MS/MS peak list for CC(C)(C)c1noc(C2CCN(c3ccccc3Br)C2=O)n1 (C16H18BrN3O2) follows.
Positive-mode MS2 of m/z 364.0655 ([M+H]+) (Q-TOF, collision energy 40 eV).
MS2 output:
69.0336 <0.186>
117.0575 <0.036>
130.0654 <0.526>
158.0602 <0.030>
159.0684 <1.000>
181.9604 <0.162>
187.0630 <0.143>
209.9556 <0.065>
209.9919 <0.131>
237.9864 <0.780>
265.9813 <0.093>
CCS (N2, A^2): 175.1
